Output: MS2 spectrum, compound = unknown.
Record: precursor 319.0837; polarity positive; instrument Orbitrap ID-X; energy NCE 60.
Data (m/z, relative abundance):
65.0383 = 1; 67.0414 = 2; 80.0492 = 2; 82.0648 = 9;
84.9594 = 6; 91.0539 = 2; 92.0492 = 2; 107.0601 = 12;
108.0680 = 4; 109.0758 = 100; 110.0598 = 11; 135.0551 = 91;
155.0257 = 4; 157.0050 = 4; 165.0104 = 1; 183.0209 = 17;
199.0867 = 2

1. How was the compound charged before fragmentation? [M+H]+
2. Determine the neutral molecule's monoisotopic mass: 318.0771
3. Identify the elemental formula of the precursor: C16H16ClN2O3+
4. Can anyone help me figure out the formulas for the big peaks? 183.0209 C9H8ClO2+; 135.0551 C7H7N2O+; 109.0758 C6H9N2+
5. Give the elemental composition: C16H15ClN2O3
6. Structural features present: amide; benzene ring; pyridine; aryl chloride
7. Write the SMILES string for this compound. Cc1ccncc1NC(=O)Cc1cc(Cl)c2c(c1)OCCO2
